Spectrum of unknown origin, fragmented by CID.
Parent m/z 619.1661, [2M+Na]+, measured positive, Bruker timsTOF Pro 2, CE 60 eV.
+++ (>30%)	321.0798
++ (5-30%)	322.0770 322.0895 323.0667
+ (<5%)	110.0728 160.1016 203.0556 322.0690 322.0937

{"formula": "C15H14N4OS", "groups": "amide, benzene ring, pyrazole, thiazole", "smiles": "O=C(Nc1cc(CCc2ccccc2)n[nH]1)c1cscn1"}
